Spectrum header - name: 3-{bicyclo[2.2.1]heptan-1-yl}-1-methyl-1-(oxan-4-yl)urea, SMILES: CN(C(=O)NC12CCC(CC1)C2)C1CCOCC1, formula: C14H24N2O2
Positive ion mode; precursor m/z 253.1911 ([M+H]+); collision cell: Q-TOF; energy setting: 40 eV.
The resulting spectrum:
116.1076 100 C6H14NO+
112.1133 4 C7H14N+
95.0862 64 C7H11+
93.0707 4 C7H9+
88.0761 2 C4H10NO+
85.0655 42 C5H9O+
83.0493 3 C5H7O+
67.0551 29 C5H7+
65.0394 2 C5H5+
